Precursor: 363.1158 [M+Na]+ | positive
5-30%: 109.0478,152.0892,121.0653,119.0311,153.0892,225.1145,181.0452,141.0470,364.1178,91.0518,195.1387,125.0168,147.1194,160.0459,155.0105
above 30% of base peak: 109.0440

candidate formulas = C16H21FN2O3S (+2.6 ppm), C17H14F2N6 (+5.2 ppm), C16H16N6O3 (-5.3 ppm); 68 CHNOPSFCl formulas within 10 ppm
formula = C16H21FN2O3S
fragments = 109.0440 C7H6F+
smiles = CCCCN(Cc1ccccc1F)S(=O)(=O)Cc1cc(C)on1
instrument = Bruker timsTOF Pro 2
collision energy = 40 eV
ccs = 184.3
